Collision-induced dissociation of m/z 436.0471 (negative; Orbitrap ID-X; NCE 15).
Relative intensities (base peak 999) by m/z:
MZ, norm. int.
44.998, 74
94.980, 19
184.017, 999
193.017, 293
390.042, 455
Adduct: [M+HCOO]-
Neutral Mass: 391.0490
Fragments: 390.042 C18H14Cl2N3O3-, 193.017 C9H6ClN2O-, 184.017 C8H7ClNO2-
Formula: C18H15Cl2N3O3
Rdbe: 12
Groups: amide; methoxy; benzene ring; aryl chloride
Smiles: COc1cc(C(=O)NCCc2nc(-c3cccc(Cl)c3)no2)ccc1Cl
Name: 4-chloro-N-{2-[3-(3-chlorophenyl)-1,2,4-oxadiazol-5-yl]ethyl}-3-methoxybenzamide
